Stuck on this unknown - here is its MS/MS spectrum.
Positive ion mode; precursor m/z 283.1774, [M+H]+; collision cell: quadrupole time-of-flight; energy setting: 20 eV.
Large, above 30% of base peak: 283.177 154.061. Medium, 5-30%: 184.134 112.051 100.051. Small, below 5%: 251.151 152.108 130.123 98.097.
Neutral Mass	282.1692
Precursor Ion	C13H23N4O3+
Fragments	184.134 C10H18NO2+, 154.061 C6H8N3O2+, 130.123 C7H16NO+, 112.051 C4H6N3O+, 100.051 C3H6N3O+
Formula	C13H22N4O3
Rdbe	5
Groups	amide, methoxy, piperidine
Smiles	C1C(OC)C(C)CCN1C(=O)CCn1ncn(C)c1=O
